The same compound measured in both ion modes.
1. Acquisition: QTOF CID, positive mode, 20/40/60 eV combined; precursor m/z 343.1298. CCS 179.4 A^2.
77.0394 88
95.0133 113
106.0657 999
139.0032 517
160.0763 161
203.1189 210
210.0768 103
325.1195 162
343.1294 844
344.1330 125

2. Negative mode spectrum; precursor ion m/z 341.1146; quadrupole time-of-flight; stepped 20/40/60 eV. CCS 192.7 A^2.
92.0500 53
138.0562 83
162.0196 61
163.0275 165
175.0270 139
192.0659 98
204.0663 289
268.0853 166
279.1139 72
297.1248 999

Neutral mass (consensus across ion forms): 342.1225 from 343.1298 as [M+H]+; 342.1219 from 341.1146 as [M-H]-
1. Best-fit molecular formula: C18H18N2O5
2. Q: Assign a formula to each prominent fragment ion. from the [M-H]- precursor, 297.1248 C17H17N2O3-; 268.0853 C15H12N2O3-; 204.0663 C11H10NO3-; 175.0270 C9H5NO3-; 163.0275 C8H5NO3-
3. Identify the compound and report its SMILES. CCN(C(=O)c1ccc(C(=O)O)o1)C1CCN(c2ccccc2)C1=O
